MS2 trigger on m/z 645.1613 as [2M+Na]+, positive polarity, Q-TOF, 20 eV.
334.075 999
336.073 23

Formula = C14H18ClN3OS
